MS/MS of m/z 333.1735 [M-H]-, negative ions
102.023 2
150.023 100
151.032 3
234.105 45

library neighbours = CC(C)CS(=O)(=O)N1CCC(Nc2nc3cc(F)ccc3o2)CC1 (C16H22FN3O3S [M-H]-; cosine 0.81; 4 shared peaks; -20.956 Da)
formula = C17H23FN4O2
smiles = C1CN(C(=O)NC(C)(C)C)CCC1Nc1nc2cc(F)ccc2o1
instrument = Bruker timsTOF Pro 2
collision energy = 40 eV
ccs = 195.8
